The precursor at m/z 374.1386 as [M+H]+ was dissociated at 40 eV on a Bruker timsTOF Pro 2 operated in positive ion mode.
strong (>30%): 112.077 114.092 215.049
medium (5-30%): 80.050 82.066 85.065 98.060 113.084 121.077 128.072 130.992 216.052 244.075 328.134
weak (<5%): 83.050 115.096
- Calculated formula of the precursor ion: C15H24N3O6S+
- Determine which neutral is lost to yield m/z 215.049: C7H13NO3
- Neutral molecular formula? C15H23N3O6S
- Which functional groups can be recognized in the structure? carboxylic acid; methoxy; sulfonamide; pyrrolidine; pyrazole
- Enter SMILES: COCC1(C(=O)O)CCCN1S(=O)(=O)c1cnn(C2CCOCC2)c1
